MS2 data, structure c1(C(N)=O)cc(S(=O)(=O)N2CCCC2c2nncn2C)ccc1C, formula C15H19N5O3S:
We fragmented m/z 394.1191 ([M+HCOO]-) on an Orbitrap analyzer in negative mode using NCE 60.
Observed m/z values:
44.9977:100 41.9980:26[CNO-] 134.0605:14[C8H8NO-] 198.0221:3[C8H8NO3S-]
